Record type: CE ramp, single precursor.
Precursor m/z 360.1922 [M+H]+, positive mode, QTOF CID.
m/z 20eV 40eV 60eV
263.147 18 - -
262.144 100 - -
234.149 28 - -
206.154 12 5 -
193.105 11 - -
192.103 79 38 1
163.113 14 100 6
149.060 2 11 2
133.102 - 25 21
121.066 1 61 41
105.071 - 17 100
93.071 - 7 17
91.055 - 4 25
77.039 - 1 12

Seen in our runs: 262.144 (C15H20NO3+) tops the low-energy scan, 105.071 (C8H9+) tops the high-energy scan.
Write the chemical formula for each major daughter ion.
262.144 C15H20NO3+; 234.149 C14H20NO2+; 206.154 C13H20NO+; 192.103 C11H14NO2+; 163.113 C11H15O+; 149.060 C9H9O2+; 133.102 C10H13+; 121.066 C8H9O+
Assigned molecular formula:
C19H25N3O4
Which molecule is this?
N-methyl-N-{[(5-methyl-1,2-oxazol-3-yl)carbamoyl]methyl}-2-[3-methyl-4-(propan-2-yl)phenoxy]acetamide
Connectivity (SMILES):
Cc1cc(NC(=O)CN(C)C(=O)COc2ccc(C(C)C)c(C)c2)no1
